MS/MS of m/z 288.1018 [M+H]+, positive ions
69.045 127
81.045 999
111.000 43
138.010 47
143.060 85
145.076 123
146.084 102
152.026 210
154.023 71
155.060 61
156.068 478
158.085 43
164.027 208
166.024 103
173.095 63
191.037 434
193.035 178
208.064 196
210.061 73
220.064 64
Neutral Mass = 287.0938
Formula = C14H14ClN5
Fragments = 191.037 C10H8ClN2+, 156.068 C10H8N2+, 81.045 C4H5N2+
Smiles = c1cc(Cl)cc(-n2ncc(NCc3ncc[nH]3)c2C)c1
Instrument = Bruker timsTOF Pro 2
Collision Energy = 40 eV
Ccs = 174.6
